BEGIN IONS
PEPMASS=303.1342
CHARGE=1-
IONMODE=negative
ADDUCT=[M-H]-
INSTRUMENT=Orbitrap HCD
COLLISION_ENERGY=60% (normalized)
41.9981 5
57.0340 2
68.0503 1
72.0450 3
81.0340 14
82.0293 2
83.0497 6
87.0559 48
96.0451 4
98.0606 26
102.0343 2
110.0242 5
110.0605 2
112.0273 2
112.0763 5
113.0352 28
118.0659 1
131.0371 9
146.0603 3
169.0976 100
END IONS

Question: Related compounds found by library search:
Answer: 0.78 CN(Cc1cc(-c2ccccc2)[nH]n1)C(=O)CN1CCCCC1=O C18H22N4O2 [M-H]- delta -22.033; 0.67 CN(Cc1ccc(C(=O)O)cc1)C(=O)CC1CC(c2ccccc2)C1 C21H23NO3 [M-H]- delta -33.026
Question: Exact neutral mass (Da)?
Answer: 304.1423
Question: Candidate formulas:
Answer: C12H24F3O3P (-0.1 ppm), C9H17FN8O3 (+2.3 ppm), C16H20N2O4 (-2.7 ppm); 15 CHNOPSFCl formulas within 5 ppm
Question: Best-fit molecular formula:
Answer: C16H20N2O4
Question: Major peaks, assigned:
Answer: 169.0976 C8H13N2O2-, 131.0371 C8H5NO-, 113.0352 C4H5N2O2-, 98.0606 C5H8NO-, 87.0559 C3H7N2O-, 83.0497 C5H7O-, 81.0340 C5H5O-, 41.9981 CNO-
Question: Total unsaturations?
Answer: 8
Question: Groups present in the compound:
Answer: carboxylic acid, amide, lactam, benzene ring
Question: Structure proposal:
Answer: CN(Cc1ccc(C(=O)O)cc1)C(=O)CN1CCCCC1=O
